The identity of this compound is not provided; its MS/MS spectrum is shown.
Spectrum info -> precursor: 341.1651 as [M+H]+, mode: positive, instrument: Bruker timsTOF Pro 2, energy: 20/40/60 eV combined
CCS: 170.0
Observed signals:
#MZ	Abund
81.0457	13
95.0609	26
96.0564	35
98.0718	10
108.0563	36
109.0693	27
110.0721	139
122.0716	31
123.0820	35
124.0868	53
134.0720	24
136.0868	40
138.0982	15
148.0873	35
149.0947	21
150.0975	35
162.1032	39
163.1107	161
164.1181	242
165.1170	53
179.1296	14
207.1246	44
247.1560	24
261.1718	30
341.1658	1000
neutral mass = 340.1569
precursor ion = C15H25N4O3S+
formula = C15H24N4O3S
rdbe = 6
groups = amide; aniline nitrogen; piperidine; pyrazole
name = 1-methanesulfonyl-N-[1-(1-methyl-1H-pyrazol-5-yl)piperidin-3-yl]cyclobutane-1-carboxamide
smiles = Cn1nccc1N1CCCC(NC(=O)C2(S(C)(=O)=O)CCC2)C1
